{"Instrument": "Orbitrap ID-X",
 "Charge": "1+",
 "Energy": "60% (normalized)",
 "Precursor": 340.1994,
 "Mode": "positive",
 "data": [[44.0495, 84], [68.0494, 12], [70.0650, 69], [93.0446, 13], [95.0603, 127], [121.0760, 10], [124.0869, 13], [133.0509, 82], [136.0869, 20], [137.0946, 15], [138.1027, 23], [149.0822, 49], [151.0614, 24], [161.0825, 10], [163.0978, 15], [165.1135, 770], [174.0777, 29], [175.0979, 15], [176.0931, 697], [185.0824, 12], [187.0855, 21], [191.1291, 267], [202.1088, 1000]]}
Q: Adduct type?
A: [M+H]+
Q: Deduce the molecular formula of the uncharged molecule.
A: C16H21N9
Q: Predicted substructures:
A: aniline nitrogen, piperazine, pyrazole, pyrimidine
Q: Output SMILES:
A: C1CN(c2cc(N(C)C)ncn2)CCN1c1ncnc2c1cnn2C
